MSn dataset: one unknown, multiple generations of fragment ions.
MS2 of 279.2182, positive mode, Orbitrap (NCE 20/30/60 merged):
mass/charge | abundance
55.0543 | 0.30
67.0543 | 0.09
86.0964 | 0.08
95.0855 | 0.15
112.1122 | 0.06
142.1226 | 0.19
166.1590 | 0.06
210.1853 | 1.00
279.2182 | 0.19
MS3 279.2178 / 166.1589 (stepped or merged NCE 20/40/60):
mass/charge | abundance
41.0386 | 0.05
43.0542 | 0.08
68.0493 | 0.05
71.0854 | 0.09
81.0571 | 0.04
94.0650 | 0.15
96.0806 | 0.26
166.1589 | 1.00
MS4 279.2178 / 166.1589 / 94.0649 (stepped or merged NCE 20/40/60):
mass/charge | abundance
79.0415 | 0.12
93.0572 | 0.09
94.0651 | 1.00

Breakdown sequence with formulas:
C15H27N4O+, minus C4H7N3O gives C11H20N+, minus C5H12 gives C6H8N+
ADDUCT	[M+H]+
FORMULA	C15H26N4O
SMILES	CC(NC1CCOC2(CCC2)C1)C(C)(C)n1cncn1
